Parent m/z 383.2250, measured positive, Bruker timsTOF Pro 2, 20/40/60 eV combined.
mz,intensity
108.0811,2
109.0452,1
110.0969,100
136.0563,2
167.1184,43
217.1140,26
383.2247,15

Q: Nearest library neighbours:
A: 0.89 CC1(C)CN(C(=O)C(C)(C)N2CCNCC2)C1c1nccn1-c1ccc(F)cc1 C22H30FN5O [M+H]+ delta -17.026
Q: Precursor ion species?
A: [M+H]+
Q: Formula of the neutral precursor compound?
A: C22H27FN4O
Q: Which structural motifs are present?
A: amide, tertiary amine, benzene ring, pyrrolidine, imidazole, aryl fluoride
Q: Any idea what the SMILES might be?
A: CC1(C)CN(C(=O)C23CCCN2CCC3)C1c1nccn1-c1ccc(F)cc1
